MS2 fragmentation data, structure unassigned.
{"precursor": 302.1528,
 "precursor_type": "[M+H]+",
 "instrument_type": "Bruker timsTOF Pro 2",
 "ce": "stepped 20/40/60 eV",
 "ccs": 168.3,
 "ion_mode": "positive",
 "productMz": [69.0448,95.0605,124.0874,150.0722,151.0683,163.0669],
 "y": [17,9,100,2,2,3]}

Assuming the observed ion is [M+H]+, M is 302.1528 - 1.0073 = 301.1455 Da.
Q: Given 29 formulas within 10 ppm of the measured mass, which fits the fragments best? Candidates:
C14H16FN7 +1.3 ppm, 100%
C13H23N3O3S -1.6 ppm, 100%
C11H17F2N7O -2.5 ppm, 100%
C11H20FN7S -9.9 ppm, 100%
Tied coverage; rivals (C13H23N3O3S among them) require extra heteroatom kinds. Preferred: C14H16FN7, +1.3 ppm, RDBE 10.
Assign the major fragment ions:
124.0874 C6H10N3+, loss of C8H7FN4
95.0605 C5H7N2+, loss of C9H10FN5
69.0448 C3H5N2+, loss of C11H12FN5
Candidate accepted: Cc1ccc(F)c(-n2nnnc2CNCCn2cccn2)c1, C14H16FN7.
